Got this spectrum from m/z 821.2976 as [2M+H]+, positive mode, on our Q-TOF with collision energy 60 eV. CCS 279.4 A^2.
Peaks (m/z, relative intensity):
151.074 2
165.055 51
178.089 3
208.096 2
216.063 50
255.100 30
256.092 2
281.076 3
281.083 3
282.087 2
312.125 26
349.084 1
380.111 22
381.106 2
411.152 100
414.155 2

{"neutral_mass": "410.1453", "precursor_ion": "C40H43F6N4O8+", "fragments": "380.111 C19H17F3NO4+, 216.063 C10H9F3NO+, 165.055 C9H9O3+", "formula": "C20H21F3N2O4", "rdbe": "10", "groups": "amide; methoxy; benzene ring; trifluoromethyl", "smiles": "C(=O)(NCC(F)(F)F)c1ccc(CN(C)C(=O)c2cc(OC)cc(OC)c2)cc1"}
